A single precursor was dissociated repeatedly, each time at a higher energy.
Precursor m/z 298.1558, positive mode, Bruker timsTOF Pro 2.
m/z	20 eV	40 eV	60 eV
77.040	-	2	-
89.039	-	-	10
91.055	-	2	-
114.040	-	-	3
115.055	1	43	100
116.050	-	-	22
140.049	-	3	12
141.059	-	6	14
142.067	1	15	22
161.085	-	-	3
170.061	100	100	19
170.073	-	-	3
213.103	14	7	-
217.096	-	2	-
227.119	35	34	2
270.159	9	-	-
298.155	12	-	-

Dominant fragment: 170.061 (C11H8NO+) at low energy, 115.055 (C9H7+) at high energy.
Q: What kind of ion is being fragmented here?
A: [M+H]+
Q: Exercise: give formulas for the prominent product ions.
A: 227.119 C14H15N2O+, 213.103 C13H13N2O+, 170.061 C11H8NO+, 142.067 C10H8N+, 141.059 C10H7N+, 140.049 C10H6N+, 116.050 C8H6N+, 115.055 C9H7+
Q: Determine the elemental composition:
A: C17H19N3O2
Q: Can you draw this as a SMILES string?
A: CC1C(=O)N(C)CCN1C(=O)c1ccc(C2(C#N)CC2)cc1
